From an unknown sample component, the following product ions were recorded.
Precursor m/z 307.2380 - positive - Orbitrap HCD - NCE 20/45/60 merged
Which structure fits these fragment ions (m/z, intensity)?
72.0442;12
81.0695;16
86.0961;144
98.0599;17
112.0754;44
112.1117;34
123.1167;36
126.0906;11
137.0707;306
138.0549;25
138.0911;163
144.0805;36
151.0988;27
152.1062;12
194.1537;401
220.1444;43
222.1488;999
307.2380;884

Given [M+H]+, one obtains M = 307.2380 - 1.0073 = 306.2307 Da.
At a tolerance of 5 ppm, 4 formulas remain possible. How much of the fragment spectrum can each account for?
C18H30N2O2 0.0 ppm, 96%
C11H30N8S -2.3 ppm, 54%
C13H31ClN6 +2.8 ppm, 10%
C15H31FN2O3 -3.7 ppm, 8%
m/z 138.0911 cannot arise from C11H30N8S, but from C18H30N2O2 it is readily C8H12NO+.
Top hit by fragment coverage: C18H30N2O2 [0.0 ppm, RDBE 5]
How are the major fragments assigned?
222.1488 C13H20NO2+, loss of piperidine (C5H11N)
194.1537 C12H20NO+, loss of C6H11NO
138.0911 C8H12NO+, loss of C10H19NO
112.0754 C6H10NO+, loss of C12H21NO
86.0961 C5H12N+, loss of C13H19NO2
Substructures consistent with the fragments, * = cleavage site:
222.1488 *CCNC(=O)C12CCC(C)(C(=O)C1)C2(C)C
86.0961 *N1CCCCC1
Conclusion: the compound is C1CCN(CCNC(=O)C23CCC(C)(C(=O)C2)C3(C)C)CC1, formula C18H30N2O2.
